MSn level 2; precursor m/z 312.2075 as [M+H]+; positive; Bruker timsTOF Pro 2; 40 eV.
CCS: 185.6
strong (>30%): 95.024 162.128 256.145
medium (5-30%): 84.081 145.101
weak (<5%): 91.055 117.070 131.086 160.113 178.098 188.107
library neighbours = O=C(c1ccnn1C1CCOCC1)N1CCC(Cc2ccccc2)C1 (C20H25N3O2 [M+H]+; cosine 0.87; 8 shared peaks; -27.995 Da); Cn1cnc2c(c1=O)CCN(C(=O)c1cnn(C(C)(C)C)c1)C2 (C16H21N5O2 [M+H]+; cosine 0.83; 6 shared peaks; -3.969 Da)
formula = C19H25N3O
fragments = 256.145 C15H18N3O+, 162.128 C11H16N+, 145.101 C11H13+, 95.024 C4H3N2O+, 84.081 C5H10N+
neutral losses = C4H8 (butene) to 256.145
smiles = CC(C)(C)n1cc(C(=O)N2CCC(c3ccccc3)CC2)cn1
